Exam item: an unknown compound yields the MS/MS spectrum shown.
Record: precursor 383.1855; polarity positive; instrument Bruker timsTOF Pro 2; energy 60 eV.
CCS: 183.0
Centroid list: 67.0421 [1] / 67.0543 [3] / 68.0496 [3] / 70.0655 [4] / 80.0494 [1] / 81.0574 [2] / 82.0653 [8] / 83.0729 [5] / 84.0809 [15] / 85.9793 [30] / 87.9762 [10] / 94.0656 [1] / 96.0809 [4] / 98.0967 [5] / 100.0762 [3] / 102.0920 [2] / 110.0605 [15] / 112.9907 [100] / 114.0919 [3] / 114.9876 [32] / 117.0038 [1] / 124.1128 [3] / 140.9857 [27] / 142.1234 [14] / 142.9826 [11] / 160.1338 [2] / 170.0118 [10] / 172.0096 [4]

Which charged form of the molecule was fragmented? [M+H]+. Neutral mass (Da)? 382.1772. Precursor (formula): C18H28ClN4O3+. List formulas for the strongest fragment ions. 140.9857 C5H2ClN2O+, 112.9907 C4H2ClN2+, 84.0809 C5H10N+. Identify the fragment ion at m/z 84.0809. C5H10N+. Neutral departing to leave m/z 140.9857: C13H26N2O2. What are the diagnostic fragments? 100.0762 = methylene-morpholinium; 84.0809 = tetrahydropyridinium (piperidine type). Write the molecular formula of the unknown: C18H27ClN4O3. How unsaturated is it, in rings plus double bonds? 7. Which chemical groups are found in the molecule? amide; tertiary amine; piperidine; morpholine; pyrimidine; aryl chloride. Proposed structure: CC1CN(CCOC2CCN(C(=O)c3ncncc3Cl)CC2)CC(C)O1.
